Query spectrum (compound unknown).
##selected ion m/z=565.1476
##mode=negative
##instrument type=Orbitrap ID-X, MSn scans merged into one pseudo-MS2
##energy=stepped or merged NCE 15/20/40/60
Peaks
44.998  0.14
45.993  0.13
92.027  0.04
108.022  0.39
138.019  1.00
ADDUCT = [M+HCOO]-
NEUTRAL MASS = 520.1482
PRECURSOR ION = C28H25N2O11-
FRAGMENTS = 138.019 C6H4NO3-, 108.022 C6H4O2-, 44.998 CHO2-
FORMULA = C27H24N2O9
RDBE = 17
CLASS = Organoheterocyclic compounds > Benzodioxoles
GROUPS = alcohol; nitro; carbamate; benzene ring; piperidine
SMILES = O=C(Oc1ccc([N+](=O)[O-])cc1)N1CCC(C(O)(c2ccc3c(c2)OCO3)c2ccc3c(c2)OCO3)CC1
